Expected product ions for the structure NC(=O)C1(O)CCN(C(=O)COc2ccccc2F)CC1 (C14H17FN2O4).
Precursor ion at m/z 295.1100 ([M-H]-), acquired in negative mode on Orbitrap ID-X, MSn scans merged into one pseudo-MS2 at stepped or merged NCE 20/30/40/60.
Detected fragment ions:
# Large [30-100%]
148.040	111.025	110.041
# Medium [5-30%]
295.110	168.046	120.045	118.030	91.019
